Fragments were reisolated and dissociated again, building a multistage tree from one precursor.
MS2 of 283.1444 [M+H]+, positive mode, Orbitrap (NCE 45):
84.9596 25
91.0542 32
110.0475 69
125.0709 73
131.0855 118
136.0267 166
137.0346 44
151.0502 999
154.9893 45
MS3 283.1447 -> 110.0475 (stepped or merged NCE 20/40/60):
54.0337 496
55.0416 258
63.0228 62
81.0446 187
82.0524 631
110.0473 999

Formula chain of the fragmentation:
C17H19N2O2+ -(C12H13O)-> C5H6N2O+
formula: C17H18N2O2
smiles: COc1ccc(NC(=O)C(c2ccccc2)C2CC2)cn1
